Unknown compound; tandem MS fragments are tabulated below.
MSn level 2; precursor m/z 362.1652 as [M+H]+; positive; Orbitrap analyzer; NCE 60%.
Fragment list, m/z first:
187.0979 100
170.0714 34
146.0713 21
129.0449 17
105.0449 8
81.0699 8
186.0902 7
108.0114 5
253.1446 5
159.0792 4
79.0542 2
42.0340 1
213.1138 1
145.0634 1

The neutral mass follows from [M+H]+ as 362.1652 - 1.0073 = 361.1579 Da.
formula_candidates=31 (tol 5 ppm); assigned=C17H23N5O2S; error=+1.9 ppm; rdbe=9
Reading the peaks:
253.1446 C15H17N4+, loss of C2H7NO2S
187.0979 C10H11N4+, loss of C7H13NO2S
170.0714 C10H8N3+, loss of C7H16N2O2S
159.0792 C9H9N3+, loss of C8H15N2O2S
146.0713 C8H8N3+, loss of C9H16N2O2S
129.0449 C8H5N2+, loss of C9H19N3O2S
108.0114 C2H6NO2S+, loss of C15H18N4
105.0449 C6H5N2+, loss of C11H19N3O2S
81.0699 C6H9+, loss of C11H15N5O2S
Bond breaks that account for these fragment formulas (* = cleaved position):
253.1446 *C1CCCC1Nc1cc(-c2ccccn2)nc(C)n1
187.0979 *Nc1cc(-c2ccccn2)nc(C)n1
170.0714 *c1cc(-c2ccccn2)nc(C)n1
108.0114 *CNS(C)(=O)=O
Identified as Cc1nc(NC2CCCC2CNS(C)(=O)=O)cc(-c2ccccn2)n1 (molecular formula C17H23N5O2S).
